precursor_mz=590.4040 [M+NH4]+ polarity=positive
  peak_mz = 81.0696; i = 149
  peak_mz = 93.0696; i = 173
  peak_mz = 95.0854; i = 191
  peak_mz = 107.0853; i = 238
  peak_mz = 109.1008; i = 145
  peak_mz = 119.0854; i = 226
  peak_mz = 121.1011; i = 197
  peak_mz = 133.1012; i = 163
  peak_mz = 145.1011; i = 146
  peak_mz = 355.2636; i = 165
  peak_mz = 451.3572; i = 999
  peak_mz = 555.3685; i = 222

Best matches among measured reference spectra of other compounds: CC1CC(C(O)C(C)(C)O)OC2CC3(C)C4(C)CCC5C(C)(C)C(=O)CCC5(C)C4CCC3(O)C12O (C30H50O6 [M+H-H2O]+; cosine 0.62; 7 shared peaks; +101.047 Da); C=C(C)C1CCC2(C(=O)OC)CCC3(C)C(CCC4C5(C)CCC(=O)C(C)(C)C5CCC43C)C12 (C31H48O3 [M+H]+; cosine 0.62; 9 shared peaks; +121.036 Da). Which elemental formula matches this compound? C34H52O7. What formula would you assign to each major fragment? 555.3685 C34H51O6+, 451.3572 C31H47O2+, 121.1011 C9H13+, 119.0854 C9H11+, 107.0853 C8H11+. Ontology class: Triterpenoids. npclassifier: Terpenoids / Triterpenoids. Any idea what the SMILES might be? C=C(CCC(C)C1CCC2(C)C3=C(CC(O)C12C)C1(C)CCC(OC(=O)CC(=O)O)C(C)(C)C1CC3)C(C)C(=O)O. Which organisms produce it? Piptoporus betulinus. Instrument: Orbitrap ID-X. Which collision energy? stepped or merged NCE 15/20/60.
